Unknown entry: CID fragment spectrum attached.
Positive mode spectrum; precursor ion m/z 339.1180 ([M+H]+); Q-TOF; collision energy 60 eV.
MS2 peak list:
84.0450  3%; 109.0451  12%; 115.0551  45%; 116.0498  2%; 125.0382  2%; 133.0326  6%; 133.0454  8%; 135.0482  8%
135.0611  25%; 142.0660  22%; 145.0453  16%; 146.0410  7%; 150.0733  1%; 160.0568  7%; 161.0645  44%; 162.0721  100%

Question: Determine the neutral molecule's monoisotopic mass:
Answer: 338.1100
Question: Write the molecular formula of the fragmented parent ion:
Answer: C16H20FN2O3S+
Question: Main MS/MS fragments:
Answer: 162.0721 C10H9FN+; 160.0568 C10H7FN+; 146.0410 C9H5FN+; 145.0453 C10H6F+; 135.0482 C5H11O2S+; 133.0454 C9H6F+; 133.0326 C5H9O2S+; 109.0451 C7H6F+
Question: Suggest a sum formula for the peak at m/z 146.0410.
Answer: C9H5FN+
Question: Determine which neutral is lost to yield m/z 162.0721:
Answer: C6H11NO3S
Question: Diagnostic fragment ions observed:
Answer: 109.0451 = fluorobenzyl
Question: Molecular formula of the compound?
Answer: C16H19FN2O3S
Question: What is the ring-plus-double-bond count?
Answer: 8
Question: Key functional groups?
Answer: amide, benzene ring, indole, aryl fluoride
Question: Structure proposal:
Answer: O=C(CC1CCS(=O)(=O)C1)NCCc1c[nH]c2cc(F)ccc12
